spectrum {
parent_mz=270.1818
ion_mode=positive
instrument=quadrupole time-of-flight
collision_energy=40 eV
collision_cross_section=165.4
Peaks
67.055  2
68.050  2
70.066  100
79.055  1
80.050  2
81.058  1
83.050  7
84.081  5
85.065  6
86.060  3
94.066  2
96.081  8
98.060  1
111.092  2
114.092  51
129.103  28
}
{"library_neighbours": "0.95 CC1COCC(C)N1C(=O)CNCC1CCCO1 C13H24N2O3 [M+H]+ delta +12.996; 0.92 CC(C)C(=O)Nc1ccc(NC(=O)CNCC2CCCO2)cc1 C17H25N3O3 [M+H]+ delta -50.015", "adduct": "[M+H]+", "formula": "C13H23N3O3", "fragments": "129.103 C6H13N2O+, 114.092 C6H12NO+, 96.081 C6H10N+, 83.050 C5H7O+, 70.066 C4H8N+", "diagnostic_ions": "70.066 = pyrrolinium (proline/pyrrolidine immonium)", "smiles": "CNC(=O)C1CCCN1C(=O)CNCC1CCCO1"}
